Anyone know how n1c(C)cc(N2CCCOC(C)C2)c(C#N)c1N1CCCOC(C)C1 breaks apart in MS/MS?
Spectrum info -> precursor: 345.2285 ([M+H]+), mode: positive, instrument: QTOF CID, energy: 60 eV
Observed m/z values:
intense, > 30 %: m/z 173.086	174.103 [C10H12N3+]	185.085 [C10H9N4+]	199.099 [C11H11N4+]	201.114 [C11H13N4+]	213.114 [C12H13N4+]
moderate, 5–30 %: m/z 146.076	160.086 [C9H10N3+]	172.089 [C10H10N3+]	184.087 [C11H10N3+]	187.102 [C12H13NO+]
